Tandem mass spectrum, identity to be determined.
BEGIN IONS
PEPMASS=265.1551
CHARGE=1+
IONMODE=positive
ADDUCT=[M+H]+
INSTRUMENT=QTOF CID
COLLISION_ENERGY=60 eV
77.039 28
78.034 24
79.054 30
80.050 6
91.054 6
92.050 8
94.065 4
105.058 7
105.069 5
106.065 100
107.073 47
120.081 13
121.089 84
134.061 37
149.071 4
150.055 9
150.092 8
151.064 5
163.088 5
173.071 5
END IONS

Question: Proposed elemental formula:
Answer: C14H20N2O3
Question: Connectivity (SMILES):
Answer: CC(C)c1ccc(C(=O)N2CC(O)CC2CO)cn1
Question: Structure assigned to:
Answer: (3R,5S)-5-(hydroxymethyl)-1-[6-(propan-2-yl)pyridine-3-carbonyl]pyrrolidin-3-ol
